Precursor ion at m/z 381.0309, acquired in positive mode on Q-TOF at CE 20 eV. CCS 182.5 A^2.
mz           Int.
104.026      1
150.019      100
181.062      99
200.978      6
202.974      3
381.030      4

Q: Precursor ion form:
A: [M+H]+
Q: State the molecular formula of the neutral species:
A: C16H13ClN2O5S
Q: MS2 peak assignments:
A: 200.978 C8H6ClO2S+, 181.062 C8H9N2O3+, 150.019 C7H4NO3+
Q: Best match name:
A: N-(5-chloro-1,1-dioxo-2,3-dihydro-1lambda6-benzothiophen-3-yl)-N-methyl-3-nitrobenzamide
Q: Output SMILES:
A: CN(C(=O)c1cccc([N+](=O)[O-])c1)C1CS(=O)(=O)c2ccc(Cl)cc21
